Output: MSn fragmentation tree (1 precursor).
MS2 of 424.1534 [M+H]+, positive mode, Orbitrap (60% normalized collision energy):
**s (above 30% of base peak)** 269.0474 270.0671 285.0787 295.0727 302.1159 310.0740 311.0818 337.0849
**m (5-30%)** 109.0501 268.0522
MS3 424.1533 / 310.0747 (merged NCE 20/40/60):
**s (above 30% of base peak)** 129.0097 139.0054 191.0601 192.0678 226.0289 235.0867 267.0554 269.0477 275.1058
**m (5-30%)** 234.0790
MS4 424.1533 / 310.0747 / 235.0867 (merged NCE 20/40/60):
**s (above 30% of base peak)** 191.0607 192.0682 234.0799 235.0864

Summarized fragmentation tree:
C22H23ClN5O2+, minus C5H10N2O gives C17H13ClN3O+
- Chemical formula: C22H22ClN5O2
- Enter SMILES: CCNC(=O)CC1N=C(c2ccc(Cl)cc2)c2cc(OC)ccc2-n2c(C)nnc21
